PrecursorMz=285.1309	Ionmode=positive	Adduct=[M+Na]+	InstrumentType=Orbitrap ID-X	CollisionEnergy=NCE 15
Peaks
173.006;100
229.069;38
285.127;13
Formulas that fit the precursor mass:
C8H18F4N4O (0.0 ppm), C12H22O6 (+0.2 ppm), C8H19ClN8 (-1.7 ppm), C13H26OS2 (-3.2 ppm), C13H18N4O2 (-4.9 ppm); 6 CHNOPSFCl formulas within 5 ppm
Neutral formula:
C12H22O6
Interpreted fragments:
229.069 C8H14NaO6+, 173.006 C4H6NaO6+
Characteristic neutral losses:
C4H8 (butene) to 229.069
Can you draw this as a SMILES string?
OC(C(=O)OC(C)(C)C)C(O)C(=O)OC(C)(C)C
